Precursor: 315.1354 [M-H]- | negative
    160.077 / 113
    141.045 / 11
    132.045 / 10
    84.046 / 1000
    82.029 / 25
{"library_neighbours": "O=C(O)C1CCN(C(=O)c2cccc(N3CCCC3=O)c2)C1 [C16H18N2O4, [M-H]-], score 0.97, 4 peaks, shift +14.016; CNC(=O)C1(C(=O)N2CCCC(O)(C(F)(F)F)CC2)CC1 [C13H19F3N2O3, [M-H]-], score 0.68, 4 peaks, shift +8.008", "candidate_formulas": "C17H20N2O4 (+1.2 ppm), C11H26Cl2N4O2 (-1.9 ppm), C9H24N4O6S (+3.2 ppm), C8H25N6O3PS (-6.2 ppm); 46 CHNOPSFCl formulas within 10 ppm", "formula": "C17H20N2O4", "smiles": "CC1(C(=O)O)CCN(C(=O)c2cccc(N3CCCC3=O)c2)C1", "name": "3-methyl-1-[3-(2-oxopyrrolidin-1-yl)benzoyl]pyrrolidine-3-carboxylic acid", "instrument": "Bruker timsTOF Pro 2", "collision_energy": "60 eV", "ccs": "178.2"}
